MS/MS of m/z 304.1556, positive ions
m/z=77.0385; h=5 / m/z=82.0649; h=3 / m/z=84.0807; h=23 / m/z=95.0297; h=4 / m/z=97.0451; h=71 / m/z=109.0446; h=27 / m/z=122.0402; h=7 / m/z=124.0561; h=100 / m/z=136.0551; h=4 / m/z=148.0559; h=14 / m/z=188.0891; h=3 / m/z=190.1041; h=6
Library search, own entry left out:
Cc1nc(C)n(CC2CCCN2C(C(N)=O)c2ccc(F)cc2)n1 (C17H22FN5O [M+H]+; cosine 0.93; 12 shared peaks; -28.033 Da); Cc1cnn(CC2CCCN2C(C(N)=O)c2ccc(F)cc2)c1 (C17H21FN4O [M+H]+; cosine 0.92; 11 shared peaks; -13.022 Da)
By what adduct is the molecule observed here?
[M+H]+
Determine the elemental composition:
C15H18FN5O
Motif-indicating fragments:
109.0446 = fluorobenzyl, 77.0385 = phenyl
Propose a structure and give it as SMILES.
NC(=O)C(c1ccc(F)cc1)N1CCCC1Cn1cncn1
Instrument:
Bruker timsTOF Pro 2
Which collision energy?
60 eV
CCS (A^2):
166.2
